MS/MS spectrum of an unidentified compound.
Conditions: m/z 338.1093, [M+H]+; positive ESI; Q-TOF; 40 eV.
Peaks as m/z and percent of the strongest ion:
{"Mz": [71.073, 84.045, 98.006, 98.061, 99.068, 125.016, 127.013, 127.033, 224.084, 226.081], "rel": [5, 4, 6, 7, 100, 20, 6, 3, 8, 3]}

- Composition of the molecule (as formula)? C16H20ClN3OS
- Substructures: secondary amine, tertiary amine, benzene ring, morpholine, thiazole, aryl chloride
- Please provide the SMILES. CN1CCOC(C(NCc2cscn2)c2ccc(Cl)cc2)C1
- Assigned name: [(4-chlorophenyl)(4-methylmorpholin-2-yl)methyl][(1,3-thiazol-4-yl)methyl]amine
